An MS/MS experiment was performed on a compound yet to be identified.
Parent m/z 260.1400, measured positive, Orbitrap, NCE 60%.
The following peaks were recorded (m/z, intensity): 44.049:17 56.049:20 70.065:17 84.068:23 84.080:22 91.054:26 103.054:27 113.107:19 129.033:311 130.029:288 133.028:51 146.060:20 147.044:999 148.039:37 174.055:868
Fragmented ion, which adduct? [M+H]+
What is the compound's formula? C14H17N3O2
Identify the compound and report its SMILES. O=C1c2ccccc2C(=O)N1CCN1CCNCC1
